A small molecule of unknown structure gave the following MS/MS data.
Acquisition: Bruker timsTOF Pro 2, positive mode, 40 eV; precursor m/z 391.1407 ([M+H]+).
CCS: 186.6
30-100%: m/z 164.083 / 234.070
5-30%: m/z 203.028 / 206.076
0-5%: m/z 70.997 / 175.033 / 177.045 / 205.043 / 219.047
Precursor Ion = C19H21F2N4OS+
Formula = C19H20F2N4OS
Rdbe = 11
Groups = tertiary amine, benzene ring, thiazole, aryl fluoride
Smiles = n1(C)nc(C)c(C)c(-c2nc(CN(C)Cc3c(F)cccc3F)cs2)c1=O
